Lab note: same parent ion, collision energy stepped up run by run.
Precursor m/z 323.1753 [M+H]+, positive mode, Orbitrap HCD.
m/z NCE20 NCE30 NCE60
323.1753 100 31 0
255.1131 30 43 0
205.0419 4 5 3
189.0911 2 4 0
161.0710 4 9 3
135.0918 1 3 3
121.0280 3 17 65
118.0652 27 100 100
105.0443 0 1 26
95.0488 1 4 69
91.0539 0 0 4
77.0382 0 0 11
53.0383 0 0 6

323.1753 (C20H23N2O2+) rules the low-energy spectrum, and 118.0652 (C8H8N+) rules the high-energy one.
Write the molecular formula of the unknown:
C20H22N2O2
What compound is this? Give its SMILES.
CC(=NNC(=O)c1ccc(OC2CCCC2)cc1)c1ccccc1
